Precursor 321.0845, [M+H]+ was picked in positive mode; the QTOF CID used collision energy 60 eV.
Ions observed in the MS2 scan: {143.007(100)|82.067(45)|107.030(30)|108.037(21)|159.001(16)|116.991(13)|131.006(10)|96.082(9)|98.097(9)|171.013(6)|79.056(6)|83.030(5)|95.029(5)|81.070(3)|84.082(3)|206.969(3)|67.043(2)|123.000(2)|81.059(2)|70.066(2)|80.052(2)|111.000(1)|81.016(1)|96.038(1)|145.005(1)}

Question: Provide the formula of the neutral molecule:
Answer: C13H18ClFN2O2S
Question: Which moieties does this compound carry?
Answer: secondary amine; sulfonamide; benzene ring; piperidine; aryl fluoride; aryl chloride
Question: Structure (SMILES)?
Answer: Cc1cc(S(=O)(=O)NCC2CCCNC2)c(Cl)cc1F
